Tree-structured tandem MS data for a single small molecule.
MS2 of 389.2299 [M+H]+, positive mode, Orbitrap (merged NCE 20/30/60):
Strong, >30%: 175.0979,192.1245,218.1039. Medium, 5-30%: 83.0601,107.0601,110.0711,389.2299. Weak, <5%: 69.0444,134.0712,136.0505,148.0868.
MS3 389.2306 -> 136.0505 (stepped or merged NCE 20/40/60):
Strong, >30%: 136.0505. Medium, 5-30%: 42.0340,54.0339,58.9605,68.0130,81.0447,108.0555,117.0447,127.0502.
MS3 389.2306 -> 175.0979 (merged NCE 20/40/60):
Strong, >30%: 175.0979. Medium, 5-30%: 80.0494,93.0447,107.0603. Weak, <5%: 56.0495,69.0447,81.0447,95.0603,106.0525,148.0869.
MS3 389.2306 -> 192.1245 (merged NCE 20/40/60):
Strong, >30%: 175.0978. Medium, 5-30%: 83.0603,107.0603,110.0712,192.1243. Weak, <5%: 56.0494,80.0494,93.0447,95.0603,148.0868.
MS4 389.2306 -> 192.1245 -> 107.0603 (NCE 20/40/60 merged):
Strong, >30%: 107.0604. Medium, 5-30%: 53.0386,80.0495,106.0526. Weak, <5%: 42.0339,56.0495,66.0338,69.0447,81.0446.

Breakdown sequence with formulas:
C19H29N6O3+ -(C13H23N3O2)-> C6H6N3O+
C19H29N6O3+ -(C10H18N2O3)-> C9H11N4+
C19H29N6O3+ -(C10H15NO3)-> C9H14N5+
Which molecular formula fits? C19H28N6O3
Molecular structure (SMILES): CC(NC(=O)NC(c1nccn1C)c1nccn1C)C1CC(C(=O)O)C1(C)C
